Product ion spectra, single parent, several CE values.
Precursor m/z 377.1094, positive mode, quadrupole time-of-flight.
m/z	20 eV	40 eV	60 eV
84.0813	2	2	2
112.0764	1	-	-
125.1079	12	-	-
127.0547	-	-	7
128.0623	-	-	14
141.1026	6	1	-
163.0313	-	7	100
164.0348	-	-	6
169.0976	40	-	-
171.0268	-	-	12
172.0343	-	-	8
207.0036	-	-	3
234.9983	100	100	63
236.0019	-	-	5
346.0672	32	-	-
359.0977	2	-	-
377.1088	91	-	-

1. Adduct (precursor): [M+H]+
2. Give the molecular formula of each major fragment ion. 346.0672 C18H17ClNO2S+; 234.9983 C12H8ClOS+; 171.0268 C11H7S+; 169.0976 C8H13N2O2+; 125.1079 C7H13N2+
3. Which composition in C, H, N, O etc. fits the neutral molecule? C19H21ClN2O2S
4. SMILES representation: c1(C(=O)N2CCCC(C(=O)NC)C2)cc(C)c(-c2cccc(Cl)c2)s1
5. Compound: 1-[5-(3-chlorophenyl)-4-methylthiophene-2-carbonyl]-N-methylpiperidine-3-carboxamide
